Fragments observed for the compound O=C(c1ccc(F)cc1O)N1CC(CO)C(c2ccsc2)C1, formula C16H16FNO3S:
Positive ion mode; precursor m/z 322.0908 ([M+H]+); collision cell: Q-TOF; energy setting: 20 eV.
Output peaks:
[(139.020;31) | (166.068;7) | (184.080;100) | (186.076;5) | (189.035;14) | (246.093;2) | (322.091;89)]
Ion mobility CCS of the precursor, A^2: 173.0
